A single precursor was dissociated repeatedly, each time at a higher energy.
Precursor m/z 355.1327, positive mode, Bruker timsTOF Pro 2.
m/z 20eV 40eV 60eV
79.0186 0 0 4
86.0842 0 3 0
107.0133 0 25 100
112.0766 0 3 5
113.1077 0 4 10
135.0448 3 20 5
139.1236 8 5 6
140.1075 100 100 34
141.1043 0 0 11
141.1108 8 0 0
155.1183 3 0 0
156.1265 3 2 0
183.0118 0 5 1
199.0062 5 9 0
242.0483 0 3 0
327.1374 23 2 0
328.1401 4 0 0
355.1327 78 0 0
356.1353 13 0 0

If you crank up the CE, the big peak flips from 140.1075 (C8H14NO+) to 107.0133 (C6H3O2+).
{"adduct": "[M+H]+", "fragments": "327.1374 C15H23N2O4S+, 141.1043 C7H13N2O+, 140.1075 C8H14NO+, 135.0448 C8H7O2+, 113.1077 C6H13N2+, 107.0133 C6H3O2+", "formula": "C16H22N2O5S", "name": "4-(2,3-dihydro-1,4-benzodioxine-5-sulfonyl)-1-ethyl-3,3-dimethylpiperazin-2-one", "smiles": "CCN1CCN(S(=O)(=O)c2cccc3c2OCCO3)C(C)(C)C1=O"}
